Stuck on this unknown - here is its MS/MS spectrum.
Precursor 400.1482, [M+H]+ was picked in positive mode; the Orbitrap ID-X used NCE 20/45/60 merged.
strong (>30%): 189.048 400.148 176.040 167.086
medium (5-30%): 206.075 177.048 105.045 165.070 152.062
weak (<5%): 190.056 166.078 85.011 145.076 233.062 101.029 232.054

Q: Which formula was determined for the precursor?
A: C24H22N3OS+
Q: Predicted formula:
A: C24H21N3OS
Q: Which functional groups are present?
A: amide; benzene ring; pyridine; thiazole
Q: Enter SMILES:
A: O=C(NCCc1csc(-c2ccncc2)n1)C(c1ccccc1)c1ccccc1
